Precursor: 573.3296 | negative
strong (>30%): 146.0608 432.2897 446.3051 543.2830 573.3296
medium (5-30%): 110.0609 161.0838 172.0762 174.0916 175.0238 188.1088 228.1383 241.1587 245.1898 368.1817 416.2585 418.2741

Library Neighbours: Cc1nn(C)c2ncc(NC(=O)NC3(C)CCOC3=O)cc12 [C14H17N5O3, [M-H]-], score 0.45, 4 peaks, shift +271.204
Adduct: [M-H]-
Formula: C33H45F3N2O3
Fragments: 543.2830 C31H38F3N2O3-; 432.2897 C29H38NO2-; 146.0608 C9H8NO-
Smiles: CC1(C)CCC2(C(=O)NCC(F)(F)F)CCC3(C)C(C(=O)CC4C5(C)C=C(C#N)C(=O)C(C)(C)C5CCC43C)C2C1
Name: CDDO-dhTFEA
Instrument: Orbitrap ID-X
Collision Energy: NCE 60%
